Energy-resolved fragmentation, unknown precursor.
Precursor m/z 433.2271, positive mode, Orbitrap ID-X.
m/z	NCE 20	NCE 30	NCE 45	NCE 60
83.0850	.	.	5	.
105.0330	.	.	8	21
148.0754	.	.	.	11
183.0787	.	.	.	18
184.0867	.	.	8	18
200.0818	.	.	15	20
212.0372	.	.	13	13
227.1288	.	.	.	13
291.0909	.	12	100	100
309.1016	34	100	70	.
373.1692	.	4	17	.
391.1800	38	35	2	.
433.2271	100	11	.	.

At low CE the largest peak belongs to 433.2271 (C22H33N4O3S+); by high CE, 291.0909 (C13H15N4O2S+) is largest.
- Which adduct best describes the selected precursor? [M+H]+
- MS2 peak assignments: 391.1800 C19H27N4O3S+; 373.1692 C19H25N4O2S+; 309.1016 C13H17N4O3S+; 291.0909 C13H15N4O2S+; 212.0372 C9H10NO3S+; 200.0818 C11H10N3O+; 184.0867 C11H10N3+; 105.0330 C7H5O+
- Which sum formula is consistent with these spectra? C22H32N4O3S
- Output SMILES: CCN(C1CCCCC1)S(=O)(=O)c1ccc(C(=O)Nc2cc(C)nn2C(C)C)cc1
